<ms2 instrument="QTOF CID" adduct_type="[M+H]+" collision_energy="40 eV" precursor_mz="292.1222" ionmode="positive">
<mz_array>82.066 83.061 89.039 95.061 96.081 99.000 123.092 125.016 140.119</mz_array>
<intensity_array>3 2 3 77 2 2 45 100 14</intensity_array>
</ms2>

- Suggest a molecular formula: C15H18ClN3O
- Structural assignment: Cn1cc(CCCNC(=O)Cc2ccc(Cl)cc2)cn1
